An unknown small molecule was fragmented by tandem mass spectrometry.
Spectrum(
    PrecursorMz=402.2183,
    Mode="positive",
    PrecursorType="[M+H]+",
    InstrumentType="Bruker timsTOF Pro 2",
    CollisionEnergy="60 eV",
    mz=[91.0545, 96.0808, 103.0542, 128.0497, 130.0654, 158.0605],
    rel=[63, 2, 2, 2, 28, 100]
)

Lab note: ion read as [M+H]+, so M = 402.2183 - 1.0073 = 401.2110 Da.
Searched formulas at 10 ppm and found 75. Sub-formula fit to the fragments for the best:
C22H28FN3O3 -1.1 ppm, 100%
C25H27N3O2 +1.7 ppm, 100%
C23H32NO3P -2.4 ppm, 100%
C20H28ClN7 +3.9 ppm, 100%
The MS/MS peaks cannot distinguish C25H27N3O2 from C20H28ClN7. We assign C25H27N3O2 (+1.7 ppm error, RDBE 14).
Fragments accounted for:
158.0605 C10H8NO+, loss of C15H20N2O
130.0654 C9H8N+, loss of C16H20N2O2
91.0545 C7H7+, loss of C18H21N3O2; benzyl/tropylium
Proposed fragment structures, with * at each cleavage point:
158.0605 *Cc1cc2ccccc2[nH]c1=O
91.0545 *Cc1ccccc1
Structure: O=C(Cc1cc2ccccc2[nH]c1=O)N1CCC2(CCN(Cc3ccccc3)C2)C1 (C25H27N3O2).
